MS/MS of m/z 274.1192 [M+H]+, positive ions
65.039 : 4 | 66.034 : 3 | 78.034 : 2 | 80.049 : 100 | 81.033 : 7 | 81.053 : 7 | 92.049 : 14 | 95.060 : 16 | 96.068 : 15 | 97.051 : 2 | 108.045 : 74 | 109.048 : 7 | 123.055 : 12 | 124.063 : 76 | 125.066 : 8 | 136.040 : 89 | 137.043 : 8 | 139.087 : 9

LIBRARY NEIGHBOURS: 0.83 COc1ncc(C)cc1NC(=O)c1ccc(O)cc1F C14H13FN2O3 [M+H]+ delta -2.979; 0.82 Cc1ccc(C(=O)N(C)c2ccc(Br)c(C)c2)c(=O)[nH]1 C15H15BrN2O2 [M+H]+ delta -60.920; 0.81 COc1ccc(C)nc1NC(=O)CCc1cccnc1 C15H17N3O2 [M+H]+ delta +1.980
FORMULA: C14H15N3O3
FRAGMENTS: 136.040 C7H6NO2+, 124.063 C6H8N2O+, 80.049 C5H6N+
SMILES: COc1ccc(C)nc1NC(=O)c1ccc(C)[nH]c1=O
NAME: N-(3-methoxy-6-methylpyridin-2-yl)-6-methyl-2-oxo-1,2-dihydropyridine-3-carboxamide
INSTRUMENT: Bruker timsTOF Pro 2
COLLISION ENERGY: 60 eV
CCS: 157.4
